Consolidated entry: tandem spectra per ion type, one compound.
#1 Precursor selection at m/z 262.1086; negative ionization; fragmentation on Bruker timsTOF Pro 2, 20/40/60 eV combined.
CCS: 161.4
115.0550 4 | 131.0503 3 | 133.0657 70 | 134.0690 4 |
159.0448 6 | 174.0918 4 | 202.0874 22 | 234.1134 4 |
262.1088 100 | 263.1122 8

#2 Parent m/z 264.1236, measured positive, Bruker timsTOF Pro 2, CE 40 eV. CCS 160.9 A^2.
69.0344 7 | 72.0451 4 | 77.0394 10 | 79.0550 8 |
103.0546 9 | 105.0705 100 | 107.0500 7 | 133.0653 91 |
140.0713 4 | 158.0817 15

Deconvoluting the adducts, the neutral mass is 263.1159 from 262.1086 as [M-H]-; 263.1163 from 264.1236 as [M+H]+.
1. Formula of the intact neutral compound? C14H17NO4
2. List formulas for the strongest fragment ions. from the [M-H]- precursor, 234.1134 C13H16NO3-, 202.0874 C12H12NO2-, 174.0918 C11H12NO-, 159.0448 C10H7O2-, 133.0657 C9H9O-
3. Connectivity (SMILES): O=C(NC1COCC1O)C1CCc2ccccc2O1
